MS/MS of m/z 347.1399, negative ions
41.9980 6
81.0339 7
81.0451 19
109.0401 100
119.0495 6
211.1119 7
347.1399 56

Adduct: [M-H]-
Neutral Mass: 348.1474
Formula: C21H20N2O3
Precursor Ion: C21H19N2O3-
Fragments: 211.1119 C15H15O-; 119.0495 C8H7O-; 109.0401 C5H5N2O-; 81.0451 C4H5N2-; 41.9980 CNO-
Smiles: Cc1ccc(C(O)(C(=O)NN=Cc2ccco2)c2ccc(C)cc2)cc1
Instrument: Orbitrap ID-X
Collision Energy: merged NCE 20/30/60
